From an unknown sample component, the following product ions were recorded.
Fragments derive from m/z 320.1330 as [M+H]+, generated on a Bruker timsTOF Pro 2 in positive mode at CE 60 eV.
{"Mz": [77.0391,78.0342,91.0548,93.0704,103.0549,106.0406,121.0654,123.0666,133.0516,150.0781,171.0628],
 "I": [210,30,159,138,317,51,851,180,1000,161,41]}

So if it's [M+H]+, the molecule itself is 320.1330 - 1.0073 = 319.1257 Da.
Within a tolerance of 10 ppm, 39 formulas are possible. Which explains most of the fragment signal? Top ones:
C12H16F3N5O2 +0.4 ppm, 100%
C15H18FN5S -3.0 ppm, 100%
C15H15F2N5O +3.9 ppm, 100%
C14H17N5O4 -7.3 ppm, 100%
Peak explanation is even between C15H15F2N5O and C14H17N5O4. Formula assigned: C15H15F2N5O (+3.9 ppm, RDBE 10).
Main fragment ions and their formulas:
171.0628 C9H9F2O+, loss of C6H7N5
121.0654 C8H9O+, loss of C7H7F2N5
93.0704 C7H9+, loss of C8H7F2N5O
77.0391 C6H5+, loss of C9H11F2N5O; phenyl
Fragment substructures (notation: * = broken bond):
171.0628 *C(C)c1ccc(OC(F)F)cc1
121.0654 *Oc1ccc(C(*)C)cc1
77.0391 *c1ccc(*)cc1
Best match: CC(Nc1ncnc2nn(C)cc12)c1ccc(OC(F)F)cc1 [C15H15F2N5O]
